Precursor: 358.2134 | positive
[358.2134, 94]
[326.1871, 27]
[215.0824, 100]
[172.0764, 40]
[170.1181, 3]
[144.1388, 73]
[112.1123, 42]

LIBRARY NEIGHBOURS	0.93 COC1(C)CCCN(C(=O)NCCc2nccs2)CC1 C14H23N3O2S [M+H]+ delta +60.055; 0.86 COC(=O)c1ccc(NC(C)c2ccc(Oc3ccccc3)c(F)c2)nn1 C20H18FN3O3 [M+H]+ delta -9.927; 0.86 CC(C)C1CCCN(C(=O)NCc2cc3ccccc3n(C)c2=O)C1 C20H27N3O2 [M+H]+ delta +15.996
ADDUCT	[M+H]+
CANDIDATE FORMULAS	C12H29ClFN7O2 (+1.7 ppm), C20H27N3O3 (+2.5 ppm), C16H31F3NO2P (+4.7 ppm), C20H27F4N (-5.1 ppm), C15H27F4N3O2 (+6.1 ppm); 41 CHNOPSFCl formulas within 10 ppm
FORMULA	C20H27N3O3
RDBE	9
SMILES	COC1(C)CCCN(C(=O)NCc2cc3ccccc3n(C)c2=O)CC1
NAME	4-methoxy-4-methyl-N-[(1-methyl-2-oxo-1,2-dihydroquinolin-3-yl)methyl]azepane-1-carboxamide
INSTRUMENT	Bruker timsTOF Pro 2
COLLISION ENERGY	20 eV
CCS	187.2
